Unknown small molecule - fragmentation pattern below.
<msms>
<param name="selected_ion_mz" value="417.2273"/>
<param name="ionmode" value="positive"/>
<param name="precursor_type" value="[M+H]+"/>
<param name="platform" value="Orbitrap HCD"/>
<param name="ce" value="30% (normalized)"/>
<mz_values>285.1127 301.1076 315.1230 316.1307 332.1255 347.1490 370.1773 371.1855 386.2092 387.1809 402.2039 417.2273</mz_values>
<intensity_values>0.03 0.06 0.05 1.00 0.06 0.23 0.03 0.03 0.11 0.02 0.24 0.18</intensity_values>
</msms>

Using [M+H]+, the arithmetic 417.2273 - 1.0073 gives 416.2200 Da for M.
Neutral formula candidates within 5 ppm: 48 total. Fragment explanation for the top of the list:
C24H32O6 +0.3 ppm, 100%
C12H33ClN10O2S +0.7 ppm, 98%
C22H34F2O3S +0.8 ppm, 100%
C17H32N6O4S -1.3 ppm, 95%
C16H36N2O8S +1.9 ppm, 94%
Tie-break: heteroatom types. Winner C24H32O6 (+0.3 ppm, RDBE 9); runner-up C22H34F2O3S needs more element kinds.
Annotated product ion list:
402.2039 C23H30O6+, loss of a methyl radical (CH3)
386.2092 C23H30O5+, loss of CH3O
370.1773 C22H26O5+, loss of C2H7O
347.1490 C19H23O6+, loss of C5H10
332.1255 C18H20O6+, loss of C6H13
316.1307 C18H20O5+, loss of C6H13O
315.1230 C18H19O5+, loss of C6H14O
301.1076 C17H17O5+, loss of C7H16O
285.1127 C17H17O4+, loss of C7H16O2
Assign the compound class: Phenylpropanoids and polyketides > Tannins > Hydrolyzable tannins
Taken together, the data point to schisandrin A (C24H32O6; C1c2cc(OC)c(OC)c(OC)c2-c2c(cc(OC)c(OC)c2OC)CC(C)C1C).
